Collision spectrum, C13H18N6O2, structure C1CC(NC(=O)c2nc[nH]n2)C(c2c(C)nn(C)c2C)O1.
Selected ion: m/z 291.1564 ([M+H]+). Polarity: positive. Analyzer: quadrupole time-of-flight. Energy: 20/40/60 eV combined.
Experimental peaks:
peaks = [(96.020,45,"C3H2N3O+"),(111.092,43,"C6H11N2+"),(123.092,13,"C7H11N2+"),(163.062,25,"C7H7N4O+"),(181.073,100,"C7H9N4O2+"),(204.114,10,"C11H14N3O+"),(222.124,16,"C11H16N3O2+"),(291.157,16,"C13H19N6O2+")]
